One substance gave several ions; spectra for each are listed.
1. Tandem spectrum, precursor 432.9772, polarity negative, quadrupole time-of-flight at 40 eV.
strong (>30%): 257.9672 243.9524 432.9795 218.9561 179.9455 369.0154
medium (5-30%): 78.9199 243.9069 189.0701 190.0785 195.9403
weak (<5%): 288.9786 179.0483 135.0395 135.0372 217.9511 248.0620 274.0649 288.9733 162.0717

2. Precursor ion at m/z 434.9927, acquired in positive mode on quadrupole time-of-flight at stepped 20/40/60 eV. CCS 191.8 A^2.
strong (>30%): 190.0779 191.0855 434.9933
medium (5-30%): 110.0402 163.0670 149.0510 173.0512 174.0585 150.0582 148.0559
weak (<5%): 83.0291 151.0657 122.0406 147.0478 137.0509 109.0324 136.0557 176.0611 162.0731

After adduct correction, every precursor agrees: 433.9845 from 432.9772 as [M-H]-, 433.9854 from 434.9927 as [M+H]+.
Formula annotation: C17H12BrFN4O2S. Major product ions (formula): from the [M+H]+ precursor, 190.0779 C10H9FN3+, 173.0512 C10H6FN2+, 163.0670 C9H8FN2+. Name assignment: 3-bromo-5-cyano-N-[1-(4-fluorophenyl)-3-methyl-1H-pyrazol-5-yl]benzene-1-sulfonamide. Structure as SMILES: Cc1cc(NS(=O)(=O)c2cc(Br)cc(C#N)c2)n(-c2ccc(F)cc2)n1.
